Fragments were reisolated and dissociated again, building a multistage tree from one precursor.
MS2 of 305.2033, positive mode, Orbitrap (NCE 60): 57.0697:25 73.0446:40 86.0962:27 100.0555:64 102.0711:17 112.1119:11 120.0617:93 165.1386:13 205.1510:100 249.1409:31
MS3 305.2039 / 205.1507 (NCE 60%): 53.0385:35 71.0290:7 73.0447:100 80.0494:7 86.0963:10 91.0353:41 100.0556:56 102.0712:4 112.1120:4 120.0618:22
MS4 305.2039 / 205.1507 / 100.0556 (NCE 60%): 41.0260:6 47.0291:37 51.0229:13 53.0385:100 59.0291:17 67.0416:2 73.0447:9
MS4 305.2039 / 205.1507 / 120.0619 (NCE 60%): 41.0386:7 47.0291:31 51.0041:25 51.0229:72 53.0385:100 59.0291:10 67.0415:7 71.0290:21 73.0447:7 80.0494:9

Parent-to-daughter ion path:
C15H27F2N2O2+, minus C5H8O2 gives C10H19F2N2+, minus C5H12FN gives C5H7FN+
C15H27F2N2O2+, minus C5H8O2 gives C10H19F2N2+, minus C5H11N gives C5H8F2N+
Adduct: [M+H]+
Formula: C15H26F2N2O2
Smiles: CC(C)(C)OC(=O)N1CCC(N2CCCCC2)C(F)(F)C1
